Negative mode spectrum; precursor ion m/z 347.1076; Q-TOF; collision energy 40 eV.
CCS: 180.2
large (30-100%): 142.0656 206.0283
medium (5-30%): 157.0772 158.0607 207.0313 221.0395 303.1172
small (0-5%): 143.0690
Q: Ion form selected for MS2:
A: [M-H]-
Q: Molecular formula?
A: C17H20N2O4S
Q: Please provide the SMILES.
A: CCC1C(C(=O)O)CCN1S(=O)(=O)c1cccc2ccc(C)nc12
